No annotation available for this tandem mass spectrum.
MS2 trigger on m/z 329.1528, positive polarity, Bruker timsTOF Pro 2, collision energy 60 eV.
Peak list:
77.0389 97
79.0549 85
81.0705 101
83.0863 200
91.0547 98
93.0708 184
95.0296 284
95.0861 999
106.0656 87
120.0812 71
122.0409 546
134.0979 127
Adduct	[M+H]+
Formula	C16H17FN6O
Smiles	C(c1noc(C2CCCCC2)n1)n1nnc(-c2cccc(F)c2)n1
